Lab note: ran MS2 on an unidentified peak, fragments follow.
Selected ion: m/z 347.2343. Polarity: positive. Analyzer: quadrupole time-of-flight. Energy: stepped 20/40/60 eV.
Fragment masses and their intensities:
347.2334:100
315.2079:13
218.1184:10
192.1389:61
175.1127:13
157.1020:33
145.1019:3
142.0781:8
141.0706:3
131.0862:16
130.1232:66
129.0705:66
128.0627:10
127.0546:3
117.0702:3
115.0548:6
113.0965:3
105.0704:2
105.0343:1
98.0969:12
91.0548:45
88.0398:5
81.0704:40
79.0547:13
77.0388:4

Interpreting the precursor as [M+H]+ gives M = 347.2343 - 1.0073, i.e. 346.2270 Da.
Even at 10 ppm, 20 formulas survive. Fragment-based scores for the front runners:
C18H27FN6 -3.2 ppm, 61%
C20H30N2O3 +4.0 ppm, 100%
C15H28F2N6O -6.5 ppm, 61%
C25H30O -7.6 ppm, 62%
C25H30O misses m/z 130.1232; C20H30N2O3 gets it as C7H16NO+.
Most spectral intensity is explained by C20H30N2O3; it sits at +4.0 ppm with RDBE 7.
Assign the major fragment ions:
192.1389 C12H18NO+, loss of C8H13NO2
130.1232 C7H16NO+, loss of C13H15NO2
129.0705 C10H9+, loss of C10H22N2O3
91.0548 C7H7+, loss of C13H24N2O3
81.0704 C6H9+, loss of C14H22N2O3
Putative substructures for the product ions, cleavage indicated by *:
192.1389 *NCC1(c2ccccc2)CCOCC1
130.1232 *NCC1(COC)CCC1
81.0704 *CC1(C*)CCC1
All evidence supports C20H30N2O3 with the connectivity COCC1(CNC(=O)NCC2(c3ccccc3)CCOCC2)CCC1.
